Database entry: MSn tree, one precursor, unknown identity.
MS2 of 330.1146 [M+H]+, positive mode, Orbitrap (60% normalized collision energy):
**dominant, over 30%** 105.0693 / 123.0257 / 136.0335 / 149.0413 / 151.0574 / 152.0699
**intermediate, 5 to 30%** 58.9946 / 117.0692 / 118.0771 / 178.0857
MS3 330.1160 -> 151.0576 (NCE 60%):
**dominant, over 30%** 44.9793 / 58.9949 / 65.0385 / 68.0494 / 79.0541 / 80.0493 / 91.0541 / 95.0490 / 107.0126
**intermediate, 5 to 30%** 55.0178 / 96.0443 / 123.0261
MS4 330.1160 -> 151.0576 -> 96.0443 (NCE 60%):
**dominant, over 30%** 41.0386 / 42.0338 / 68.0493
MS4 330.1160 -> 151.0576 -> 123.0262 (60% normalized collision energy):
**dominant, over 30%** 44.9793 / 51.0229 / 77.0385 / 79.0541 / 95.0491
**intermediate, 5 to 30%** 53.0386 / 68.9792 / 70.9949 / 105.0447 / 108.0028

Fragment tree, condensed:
C18H20NO3S+ -(C9H9NO3)-> C9H11S+ -(C2H4)-> C7H7S+
Formula: C18H19NO3S
Smiles: Cc1ccc(SC(C)C(=O)Nc2ccc3c(c2)OCCO3)cc1
